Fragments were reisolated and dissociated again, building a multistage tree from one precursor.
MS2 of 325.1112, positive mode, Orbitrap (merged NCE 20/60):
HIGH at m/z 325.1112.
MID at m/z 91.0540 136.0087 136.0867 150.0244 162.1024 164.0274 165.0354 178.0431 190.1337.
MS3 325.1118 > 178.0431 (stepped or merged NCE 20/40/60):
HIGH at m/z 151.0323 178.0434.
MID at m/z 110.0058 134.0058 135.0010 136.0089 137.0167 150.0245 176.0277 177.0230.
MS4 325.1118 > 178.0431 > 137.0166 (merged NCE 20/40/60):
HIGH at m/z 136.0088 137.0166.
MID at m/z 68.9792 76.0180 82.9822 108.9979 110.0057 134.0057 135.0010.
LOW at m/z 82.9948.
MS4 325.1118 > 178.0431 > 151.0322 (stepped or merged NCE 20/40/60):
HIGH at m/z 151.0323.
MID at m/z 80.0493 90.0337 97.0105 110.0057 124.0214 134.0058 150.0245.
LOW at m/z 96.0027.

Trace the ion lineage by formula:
C17H17N4OS+ -(C9H9NO)-> C8H8N3S+ -(C2H3N)-> C6H5N2S+
C17H17N4OS+ -(C9H9NO)-> C8H8N3S+ -(CHN)-> C7H7N2S+
Which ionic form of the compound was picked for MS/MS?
[M+H]+
Provide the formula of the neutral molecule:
C17H16N4OS
Structure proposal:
O=C1CN(c2ncnc3ccsc23)CCN1Cc1ccccc1
